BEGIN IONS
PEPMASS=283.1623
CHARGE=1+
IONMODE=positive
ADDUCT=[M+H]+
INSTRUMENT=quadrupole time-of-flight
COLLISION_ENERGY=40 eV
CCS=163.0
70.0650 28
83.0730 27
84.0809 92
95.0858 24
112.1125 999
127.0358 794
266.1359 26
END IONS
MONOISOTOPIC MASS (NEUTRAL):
282.1544
Ion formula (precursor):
C15H21F2N2O+
Write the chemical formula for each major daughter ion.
127.0358 C7H5F2+, 112.1125 C7H14N+, 84.0809 C5H10N+
Propose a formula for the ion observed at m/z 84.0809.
C5H10N+
Loss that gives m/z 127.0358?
C8H16N2O
Which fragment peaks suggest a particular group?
84.0809 = tetrahydropyridinium (piperidine type)
Which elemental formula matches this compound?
C15H20F2N2O
Ring/double-bond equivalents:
6
functional_groups:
amide; primary amine; benzene ring; piperidine; aryl fluoride
Q: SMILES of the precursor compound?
CC(N)C1CCCN(C(=O)Cc2ccc(F)c(F)c2)C1
